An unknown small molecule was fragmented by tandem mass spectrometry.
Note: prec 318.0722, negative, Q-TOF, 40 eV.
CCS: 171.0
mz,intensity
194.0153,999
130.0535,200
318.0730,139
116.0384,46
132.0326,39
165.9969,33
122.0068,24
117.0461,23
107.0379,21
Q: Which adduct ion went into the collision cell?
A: [M-H]-
Q: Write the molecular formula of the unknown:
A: C15H14FN3O2S
Q: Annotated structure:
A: CN(CC1=Nc2ccccc2S(=O)(=O)N1)c1ccc(F)cc1
